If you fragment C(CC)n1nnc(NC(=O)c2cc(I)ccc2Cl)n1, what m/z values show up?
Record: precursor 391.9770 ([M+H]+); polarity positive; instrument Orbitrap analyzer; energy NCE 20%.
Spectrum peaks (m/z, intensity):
strong (>30%): 349.9299 [C8H6ClIN5O+] 391.9774 [C11H12ClIN5O+]
medium (5-30%): 149.0230 264.8914 [C7H3ClIO+] 321.9258 373.9684 [C11H10ClIN5+]
